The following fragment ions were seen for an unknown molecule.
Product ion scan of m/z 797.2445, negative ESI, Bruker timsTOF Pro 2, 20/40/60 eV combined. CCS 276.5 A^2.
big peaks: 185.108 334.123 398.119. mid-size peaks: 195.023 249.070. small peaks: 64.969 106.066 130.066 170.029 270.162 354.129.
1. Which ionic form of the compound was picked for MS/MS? [2M-H]-
2. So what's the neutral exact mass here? 399.1264
3. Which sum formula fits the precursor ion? C34H43F2N6O10S2-
4. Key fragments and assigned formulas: 334.123 C16H20N3O3S-; 249.070 C12H13N2O2S-
5. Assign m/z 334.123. C16H20N3O3S-
6. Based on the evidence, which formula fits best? C17H22FN3O5S
7. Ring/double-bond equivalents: 8
8. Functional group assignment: carboxylic acid, sulfonamide, urea, benzene ring, piperidine, aryl fluoride
9. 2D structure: CC(C)N1C(=O)NC2CN(S(=O)(=O)c3cc(C)cc(C(=O)O)c3F)CCC21
